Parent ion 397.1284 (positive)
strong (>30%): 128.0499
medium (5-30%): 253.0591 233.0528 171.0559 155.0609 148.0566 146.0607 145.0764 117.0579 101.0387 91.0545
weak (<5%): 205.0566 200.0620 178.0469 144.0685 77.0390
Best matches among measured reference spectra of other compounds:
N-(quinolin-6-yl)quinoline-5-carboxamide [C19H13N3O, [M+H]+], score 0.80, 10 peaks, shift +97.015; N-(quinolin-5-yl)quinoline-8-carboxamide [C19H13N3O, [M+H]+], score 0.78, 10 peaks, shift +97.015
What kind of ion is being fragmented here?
[M+H]+
What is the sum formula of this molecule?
C21H15F3N4O
Deduce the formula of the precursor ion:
C21H16F3N4O+
Any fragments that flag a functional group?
77.0390 = phenyl
What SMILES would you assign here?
Cc1ccccc1-n1ncc(C(=O)Nc2ccc3ncccc3c2)c1C(F)(F)F
What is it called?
1-(2-methylphenyl)-N-(quinolin-6-yl)-5-(trifluoromethyl)-1H-pyrazole-4-carboxamide
Which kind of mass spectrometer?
Bruker timsTOF Pro 2
Which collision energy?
60 eV
Collision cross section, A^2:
196.1
